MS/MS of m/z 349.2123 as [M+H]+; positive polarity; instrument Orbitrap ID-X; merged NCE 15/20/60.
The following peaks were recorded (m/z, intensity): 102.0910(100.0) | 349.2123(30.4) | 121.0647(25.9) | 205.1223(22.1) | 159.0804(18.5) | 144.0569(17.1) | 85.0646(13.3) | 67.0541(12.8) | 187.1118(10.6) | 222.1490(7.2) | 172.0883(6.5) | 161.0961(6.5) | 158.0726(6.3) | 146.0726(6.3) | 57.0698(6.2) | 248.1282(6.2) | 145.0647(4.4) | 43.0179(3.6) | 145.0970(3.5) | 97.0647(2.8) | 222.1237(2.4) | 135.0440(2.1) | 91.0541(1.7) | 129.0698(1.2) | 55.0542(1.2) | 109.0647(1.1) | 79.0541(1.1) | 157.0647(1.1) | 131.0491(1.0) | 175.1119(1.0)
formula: C19H28N2O4
smiles: c1cc(OC)ccc1C1(CNC(=O)NC2CCOCC2)CCOCC1
